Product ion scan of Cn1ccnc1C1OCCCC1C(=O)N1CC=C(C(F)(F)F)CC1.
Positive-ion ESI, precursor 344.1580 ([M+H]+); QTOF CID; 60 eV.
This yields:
111.0444:100 = C6H7O2+|147.0922:92 = C9H11N2+|
121.0762:88 = C7H9N2+|109.0401:74 = C5H5N2O+|
120.0685:64 = C7H8N2+|95.0604:64 = C5H7N2+|
193.0978:44 = C10H13N2O2+|115.0360:43|
133.0766:42|137.0714:34 = C7H9N2O+|
96.0680:33 = C5H8N2+|119.0606:32 = C7H7N2+|
165.0666:32 = C8H9N2O2+|132.0687:30 = C8H8N2+|
83.0603:27 = C4H7N2+|135.0919:26 = C8H11N2+
